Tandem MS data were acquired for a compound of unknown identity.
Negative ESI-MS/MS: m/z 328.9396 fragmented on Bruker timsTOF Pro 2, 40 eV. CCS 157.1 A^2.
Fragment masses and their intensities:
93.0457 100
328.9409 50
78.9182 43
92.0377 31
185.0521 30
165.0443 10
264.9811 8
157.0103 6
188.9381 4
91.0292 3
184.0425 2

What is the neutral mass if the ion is [M-H]-? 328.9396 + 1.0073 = 329.9469 Da.
The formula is C11H8BrFN2O2S (-1.6 ppm, RDBE 8).
The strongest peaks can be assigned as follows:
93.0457 C5H5N2-, loss of C6H2BrFO2S
92.0377 C5H4N2-, loss of C6H3BrFO2S
91.0292 C5H3N2-, loss of C6H4BrFO2S
78.9182 Br-, loss of C11H7FN2O2S; bromide
Fragment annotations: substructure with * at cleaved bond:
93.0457 *Nc1cccnc1
92.0377 *Nc1cccnc1
91.0292 *Nc1cccnc1
The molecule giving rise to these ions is N(c1cccnc1)S(=O)(=O)c1ccc(F)c(Br)c1 (C11H8BrFN2O2S).
